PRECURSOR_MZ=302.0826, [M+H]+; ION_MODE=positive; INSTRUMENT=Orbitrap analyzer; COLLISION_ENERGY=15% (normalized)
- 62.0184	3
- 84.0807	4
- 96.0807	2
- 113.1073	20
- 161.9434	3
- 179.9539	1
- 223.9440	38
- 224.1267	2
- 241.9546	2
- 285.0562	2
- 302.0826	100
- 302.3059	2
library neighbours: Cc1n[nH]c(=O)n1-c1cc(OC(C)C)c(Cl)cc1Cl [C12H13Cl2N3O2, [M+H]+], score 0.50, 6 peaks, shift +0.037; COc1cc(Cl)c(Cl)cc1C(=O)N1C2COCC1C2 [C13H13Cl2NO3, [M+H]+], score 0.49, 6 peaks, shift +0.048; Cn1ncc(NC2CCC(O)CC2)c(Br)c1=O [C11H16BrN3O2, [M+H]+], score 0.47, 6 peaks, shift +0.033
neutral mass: 301.0749
formula: C13H17Cl2N3O
groups: amide, primary amine, tertiary amine, benzene ring, pyrrolidine, aryl chloride
smiles: NCC1CCN(CC(=O)Nc2cc(Cl)ccc2Cl)C1
